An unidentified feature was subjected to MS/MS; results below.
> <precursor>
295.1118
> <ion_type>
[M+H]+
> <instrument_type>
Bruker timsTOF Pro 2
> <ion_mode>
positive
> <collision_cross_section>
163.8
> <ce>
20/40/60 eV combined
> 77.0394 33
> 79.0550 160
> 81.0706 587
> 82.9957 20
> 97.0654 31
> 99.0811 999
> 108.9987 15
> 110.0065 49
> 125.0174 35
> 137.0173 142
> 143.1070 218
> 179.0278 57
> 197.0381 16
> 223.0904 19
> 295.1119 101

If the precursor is [M+H]+, then M = 295.1118 - 1.0073 = 294.1045 Da.
38 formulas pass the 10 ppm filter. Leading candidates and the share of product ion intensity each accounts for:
C14H18N2O3S +2.4 ppm, 100%
C13H20ClFO4 +3.8 ppm, 95%
C12H20FO5P +4.4 ppm, 95%
C8H19N6O2PS +5.9 ppm, 98%
In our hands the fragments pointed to C14H18N2O3S: +2.4 ppm, RDBE 7.
With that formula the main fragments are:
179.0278 C8H7N2OS+, loss of C6H12O2
143.1070 C8H15O2+, loss of C6H4N2OS
137.0173 C6H5N2S+, loss of C8H14O3
125.0174 C5H5N2S+, loss of C9H14O3
99.0811 C6H11O+, loss of C8H8N2O2S
81.0706 C6H9+, loss of C8H10N2O3S
79.0550 C6H7+, loss of C8H12N2O3S
Here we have 5-{1-[(oxan-2-yl)methoxy]ethyl}-3-(thiophen-3-yl)-1,2,4-oxadiazole, C14H18N2O3S, whose SMILES is c1sccc1-c1noc(C(C)OCC2CCCCO2)n1.
